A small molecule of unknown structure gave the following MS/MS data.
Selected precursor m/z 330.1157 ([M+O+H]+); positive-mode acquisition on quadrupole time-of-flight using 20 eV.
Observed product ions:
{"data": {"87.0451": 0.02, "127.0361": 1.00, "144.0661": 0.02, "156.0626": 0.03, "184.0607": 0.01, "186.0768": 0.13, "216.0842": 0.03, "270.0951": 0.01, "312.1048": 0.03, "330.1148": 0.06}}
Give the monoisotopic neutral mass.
313.1126
Elemental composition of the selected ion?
C15H18F2NO5+
Which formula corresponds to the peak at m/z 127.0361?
C7H5F2+
Parent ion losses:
H2O (water) to 312.1048
What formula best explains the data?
C15H17F2NO4
Putative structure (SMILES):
O=C(O)CC1CN(C(=O)CCc2cc(F)ccc2F)CCO1
What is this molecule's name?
2-{4-[3-(2,5-difluorophenyl)propanoyl]morpholin-2-yl}acetic acid
